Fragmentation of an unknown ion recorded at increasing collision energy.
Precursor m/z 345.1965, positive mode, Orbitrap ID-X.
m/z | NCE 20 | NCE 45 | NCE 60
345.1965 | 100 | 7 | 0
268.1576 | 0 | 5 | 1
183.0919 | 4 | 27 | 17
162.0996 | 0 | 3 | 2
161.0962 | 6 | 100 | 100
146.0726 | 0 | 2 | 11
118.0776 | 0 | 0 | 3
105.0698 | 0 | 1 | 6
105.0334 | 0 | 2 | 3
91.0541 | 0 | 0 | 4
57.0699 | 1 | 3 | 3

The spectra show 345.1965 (C23H25N2O+) as the strongest signal at low energy, with 161.0962 (C11H13O+) taking its place at high energy.
Which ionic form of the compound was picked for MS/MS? [M+H]+
Which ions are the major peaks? 183.0919 C12H11N2+, 161.0962 C11H13O+, 146.0726 C10H10O+
Suggest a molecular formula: C23H24N2O
Structure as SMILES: CC(C)(C)c1ccc(C(=O)Nc2ccc(Nc3ccccc3)cc2)cc1
